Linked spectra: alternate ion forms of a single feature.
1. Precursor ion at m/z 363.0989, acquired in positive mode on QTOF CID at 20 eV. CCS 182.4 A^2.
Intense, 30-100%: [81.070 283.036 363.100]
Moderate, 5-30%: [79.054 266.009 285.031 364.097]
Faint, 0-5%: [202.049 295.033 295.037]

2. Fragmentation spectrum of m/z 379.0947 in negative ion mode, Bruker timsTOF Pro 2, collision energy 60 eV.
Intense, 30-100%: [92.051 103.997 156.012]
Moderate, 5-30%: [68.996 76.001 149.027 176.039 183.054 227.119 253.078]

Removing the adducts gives 380.1022 from 363.0989 as [M+H-H2O]+, 380.1020 from 379.0947 as [M-H]-.
Question: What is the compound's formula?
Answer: C15H19F3N2O4S
Question: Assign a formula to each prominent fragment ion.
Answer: from the [M-H]- precursor, 176.039 C6H10NO3S-; 156.012 C6H6NO2S-; 76.001 C2F2N-; 68.996 CF3-
Question: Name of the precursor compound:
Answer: 4-[(4-hydroxycyclohexyl)sulfamoyl]-N-(2,2,2-trifluoroethyl)benzamide
Question: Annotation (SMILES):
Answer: O=C(NCC(F)(F)F)c1ccc(S(=O)(=O)NC2CCC(O)CC2)cc1
